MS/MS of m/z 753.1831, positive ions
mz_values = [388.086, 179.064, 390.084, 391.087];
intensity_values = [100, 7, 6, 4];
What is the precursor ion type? [2M+Na]+. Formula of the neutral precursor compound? C17H20ClN3O2S. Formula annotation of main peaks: 179.064 C9H11N2S+. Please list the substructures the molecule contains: amide; aniline nitrogen; benzene ring; thiazole; aryl chloride. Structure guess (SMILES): c1(C(C)(CC)NC(=O)CN2CCOc3ccc(Cl)cc32)nccs1. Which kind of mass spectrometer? Bruker timsTOF Pro 2. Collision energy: 60 eV. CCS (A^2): 260.4.
